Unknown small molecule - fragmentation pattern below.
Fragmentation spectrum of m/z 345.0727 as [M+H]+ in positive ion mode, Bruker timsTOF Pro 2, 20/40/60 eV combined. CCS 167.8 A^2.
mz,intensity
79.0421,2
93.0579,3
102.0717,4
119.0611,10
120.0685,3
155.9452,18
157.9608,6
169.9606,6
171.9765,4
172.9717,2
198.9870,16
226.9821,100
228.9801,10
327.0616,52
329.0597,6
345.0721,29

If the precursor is [M+H]+, then M = 345.0727 - 1.0073 = 344.0654 Da.
The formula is C13H18BrFN4O (+1.8 ppm, RDBE 6).
How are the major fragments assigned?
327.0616 C13H17BrFN4+, loss of water (H2O)
226.9821 C8H8BrN2O+, loss of C5H11FN2
198.9870 C7H8BrN2+, loss of C6H11FN2O
120.0685 C7H8N2+, loss of C6H11BrFN2O
102.0717 C5H9FN+, loss of C8H10BrN3O
Answer: C13H18BrFN4O, CN(C)c1ncc(Br)cc1C(=O)NCC1CC(F)CN1
